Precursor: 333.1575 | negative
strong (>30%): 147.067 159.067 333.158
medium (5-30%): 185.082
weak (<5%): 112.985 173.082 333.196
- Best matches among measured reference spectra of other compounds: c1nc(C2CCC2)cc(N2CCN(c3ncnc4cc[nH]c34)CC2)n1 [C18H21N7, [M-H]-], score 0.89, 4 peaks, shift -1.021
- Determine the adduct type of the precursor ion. [M-H]-
- Neutral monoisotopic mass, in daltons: 334.1654
- Possible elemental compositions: C16H28ClFN2S (+0.6 ppm), C13H23FN4O5 (-1.4 ppm), C17H18N8 (-2.0 ppm), C16H30O3S2 (+3.4 ppm), C10H24F2N4O6 (-4.8 ppm); 17 CHNOPSFCl formulas within 5 ppm
- What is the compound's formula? C17H18N8
- What's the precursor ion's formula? C17H17N8-
- Proposed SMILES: Cc1cc(N2CCN(c3ncnc4cc[nH]c34)CC2)n2nccc2n1
- Which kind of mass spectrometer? Orbitrap ID-X
- Collision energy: 20% (normalized)
